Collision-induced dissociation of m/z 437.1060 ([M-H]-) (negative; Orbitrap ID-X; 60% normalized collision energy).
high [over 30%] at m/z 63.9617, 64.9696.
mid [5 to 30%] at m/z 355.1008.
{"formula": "C19H23ClN4O4S", "fragments": "355.1008 C15H20ClN4O2S-, 64.9696 HO2S-", "smiles": "Cc1nn2c(c1-c1ccc(Cl)c(S(=O)(=O)NCCC(C)C)c1)NC(=O)CCC2=O"}
